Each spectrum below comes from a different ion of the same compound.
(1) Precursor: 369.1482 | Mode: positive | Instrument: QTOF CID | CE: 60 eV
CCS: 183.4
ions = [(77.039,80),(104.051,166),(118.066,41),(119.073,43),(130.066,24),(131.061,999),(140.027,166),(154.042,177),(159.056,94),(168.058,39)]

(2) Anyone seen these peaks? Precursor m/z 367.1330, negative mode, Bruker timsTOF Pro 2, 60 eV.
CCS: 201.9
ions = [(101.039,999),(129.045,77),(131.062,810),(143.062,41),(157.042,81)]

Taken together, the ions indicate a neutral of 368.1409 from 369.1482 as [M+H]+, 368.1403 from 367.1330 as [M-H]-.
FORMULA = C20H21ClN4O
FRAGMENTS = from the [M-H]- precursor, 143.062 C9H7N2-, 131.062 C8H7N2-, 129.045 C8H5N2-, 101.039 C8H5-
SMILES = O=C(Cc1n[nH]c2ccccc12)N1CCCN(c2ccccc2Cl)CC1
